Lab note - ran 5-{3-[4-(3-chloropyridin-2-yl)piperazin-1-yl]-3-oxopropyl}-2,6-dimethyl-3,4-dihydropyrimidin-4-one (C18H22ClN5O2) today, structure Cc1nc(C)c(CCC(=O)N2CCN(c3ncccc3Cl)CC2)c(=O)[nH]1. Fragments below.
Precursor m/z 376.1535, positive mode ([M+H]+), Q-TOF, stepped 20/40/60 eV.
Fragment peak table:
{"mz": [92.050,96.045,110.061,133.076,137.071,151.087,155.038,179.082,198.080,376.153], "intensity": [2,7,3,3,78,48,22,100,45,13]}
Collision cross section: 193.2
